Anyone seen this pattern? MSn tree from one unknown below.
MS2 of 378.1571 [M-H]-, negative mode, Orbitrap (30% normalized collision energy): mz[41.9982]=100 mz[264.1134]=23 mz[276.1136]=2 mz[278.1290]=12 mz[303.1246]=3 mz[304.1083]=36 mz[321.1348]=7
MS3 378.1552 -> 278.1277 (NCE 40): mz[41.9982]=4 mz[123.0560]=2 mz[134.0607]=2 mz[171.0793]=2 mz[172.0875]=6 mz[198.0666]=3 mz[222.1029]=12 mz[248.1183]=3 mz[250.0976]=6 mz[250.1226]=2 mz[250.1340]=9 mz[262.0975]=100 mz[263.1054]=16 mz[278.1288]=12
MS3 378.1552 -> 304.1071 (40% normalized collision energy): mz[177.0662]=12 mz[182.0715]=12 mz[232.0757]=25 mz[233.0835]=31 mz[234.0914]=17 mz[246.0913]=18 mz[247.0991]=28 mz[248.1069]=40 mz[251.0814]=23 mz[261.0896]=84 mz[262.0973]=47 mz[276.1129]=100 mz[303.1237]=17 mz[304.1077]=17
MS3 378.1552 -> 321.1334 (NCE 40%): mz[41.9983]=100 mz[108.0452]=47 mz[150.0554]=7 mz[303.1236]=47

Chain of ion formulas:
C20H20N5O3- -(C2H6N2O)-> C18H14N3O2-
C20H20N5O3- -(C2H3NO)-> C18H17N4O2-
FORMULA	C20H21N5O3
SMILES	CNC(=O)NC(=O)Cn1c2c(c(=O)n3nc(-c4cccc(C)c4)cc13)CCC2
